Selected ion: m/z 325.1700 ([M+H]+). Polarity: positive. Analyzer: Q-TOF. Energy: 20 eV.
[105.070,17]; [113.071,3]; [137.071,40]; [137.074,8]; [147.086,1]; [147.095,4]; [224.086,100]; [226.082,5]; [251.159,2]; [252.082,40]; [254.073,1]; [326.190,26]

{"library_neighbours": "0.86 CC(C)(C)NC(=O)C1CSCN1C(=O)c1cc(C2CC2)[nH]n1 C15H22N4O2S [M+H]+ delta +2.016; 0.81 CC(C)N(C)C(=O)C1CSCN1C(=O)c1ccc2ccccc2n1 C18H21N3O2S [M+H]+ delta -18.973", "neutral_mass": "324.1620", "candidate_formulas": "C15H24N4O2S (+2.2 ppm), C11H24N4O7 (-5.5 ppm), C12H22F2N4O4 (+5.6 ppm), C18H26FO2P (-8.4 ppm); 32 CHNOPSFCl formulas within 10 ppm", "formula": "C15H24N4O2S", "fragments": "252.082 C11H14N3O2S+, 224.086 C10H14N3OS+, 147.095 C6H15N2S+, 137.071 C7H9N2O+", "smiles": "CC(C)c1cc(C(=O)N2CSCC2C(=O)NC(C)(C)C)n[nH]1"}
